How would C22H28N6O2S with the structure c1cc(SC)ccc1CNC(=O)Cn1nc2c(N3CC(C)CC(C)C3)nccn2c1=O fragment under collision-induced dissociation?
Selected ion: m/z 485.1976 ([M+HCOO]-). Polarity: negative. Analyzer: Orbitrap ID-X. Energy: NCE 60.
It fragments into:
44.9977  1.000 | 97.0037  0.155 | 246.1354  0.080
